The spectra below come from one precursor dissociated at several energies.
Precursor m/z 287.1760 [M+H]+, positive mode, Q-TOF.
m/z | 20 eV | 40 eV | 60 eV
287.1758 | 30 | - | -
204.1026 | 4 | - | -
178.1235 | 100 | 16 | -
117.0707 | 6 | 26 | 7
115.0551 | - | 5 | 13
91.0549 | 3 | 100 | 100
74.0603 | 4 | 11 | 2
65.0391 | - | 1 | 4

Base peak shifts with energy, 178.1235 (C11H16NO+) first, then 91.0549 (C7H7+) at the top of the ramp.
- Write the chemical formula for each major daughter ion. 178.1235 C11H16NO+; 117.0707 C9H9+; 115.0551 C9H7+; 91.0549 C7H7+; 74.0603 C3H8NO+
- Which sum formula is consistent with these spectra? C17H22N2O2
- Predicted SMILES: O=C(NC1CC=CC1)N1CCOC(Cc2ccccc2)C1
